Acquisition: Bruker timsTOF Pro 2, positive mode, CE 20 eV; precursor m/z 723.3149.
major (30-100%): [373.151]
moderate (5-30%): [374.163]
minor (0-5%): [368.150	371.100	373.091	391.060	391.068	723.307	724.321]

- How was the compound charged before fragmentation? [2M+Na]+
- Neutral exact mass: 350.1630
- Identify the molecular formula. C21H22N2O3
